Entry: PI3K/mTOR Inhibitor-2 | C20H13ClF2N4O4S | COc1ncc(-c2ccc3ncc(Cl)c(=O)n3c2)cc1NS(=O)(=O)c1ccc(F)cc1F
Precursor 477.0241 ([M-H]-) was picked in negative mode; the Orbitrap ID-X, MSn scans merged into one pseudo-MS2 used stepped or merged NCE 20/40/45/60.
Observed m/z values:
73.0082 = 40% <C6H->, 93.0144 = 70% <C6H2F->, 113.0207 = 85% <C6H3F2->, 176.9825 = 43% <C6H3F2O2S->, 285.0175 = 8%,
314.0597 = 6%, 378.0311 = 10%, 477.0222 = 100% <C20H12ClF2N4O4S->
